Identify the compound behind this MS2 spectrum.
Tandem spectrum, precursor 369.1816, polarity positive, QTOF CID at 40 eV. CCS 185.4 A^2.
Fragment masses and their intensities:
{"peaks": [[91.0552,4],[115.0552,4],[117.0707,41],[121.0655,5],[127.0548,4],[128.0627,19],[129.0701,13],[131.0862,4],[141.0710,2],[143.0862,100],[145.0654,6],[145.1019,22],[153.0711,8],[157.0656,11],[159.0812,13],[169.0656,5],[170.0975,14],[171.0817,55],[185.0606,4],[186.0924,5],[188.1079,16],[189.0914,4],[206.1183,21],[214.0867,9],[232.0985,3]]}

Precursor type [M+H]+; M(neutral) = 369.1816 - 1.0073 = 368.1743 Da.
Mass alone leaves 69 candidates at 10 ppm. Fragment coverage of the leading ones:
C14H24N8O2S +0.1 ppm, 100%
C18H25FN2O5 -1.2 ppm, 94%
C21H24N2O4 +1.9 ppm, 100%
C16H25ClN6O2 +4.3 ppm, 96%
C15H25N6O3P +4.7 ppm, 100%
Candidate C21H24N2O4 preferred (+1.9 ppm, RDBE 11); candidates such as C14H24N8O2S achieve the same coverage only with more heteroatom kinds.
Fragments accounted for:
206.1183 C12H16NO2+, loss of C9H9NO2
188.1079 C12H14NO+, loss of C9H11NO3
171.0817 C12H11O+, loss of C9H14N2O3
170.0975 C12H12N+, loss of C9H13NO4
145.1019 C11H13+, loss of C10H12N2O4
143.0862 C11H11+, loss of C10H14N2O4
129.0701 C10H9+, loss of C11H16N2O4
128.0627 C10H8+, loss of C11H17N2O4
117.0707 C9H9+, loss of C12H16N2O4
Cleavage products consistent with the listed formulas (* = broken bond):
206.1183 *N1CCC(c2ccccc2C(=O)O)CC1
Confirmed: O=C(O)c1ccccc1C1CCN(C(=O)NCCc2cccc(O)c2)CC1 (C21H24N2O4).
